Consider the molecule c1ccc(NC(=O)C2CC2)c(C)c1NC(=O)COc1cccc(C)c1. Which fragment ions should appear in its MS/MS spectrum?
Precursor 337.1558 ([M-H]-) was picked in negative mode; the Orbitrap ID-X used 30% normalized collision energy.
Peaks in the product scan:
107.050  814 [C7H7O-]; 161.072  72 [C9H9N2O-]; 189.104  52 [C11H13N2O-]; 190.088  526; 199.088  94 [C12H11N2O-];
211.088  64 [C13H11N2O-]; 229.099  347 [C13H13N2O2-]; 279.151  1000 [C18H19N2O-]; 337.157  362 [C20H21N2O3-]
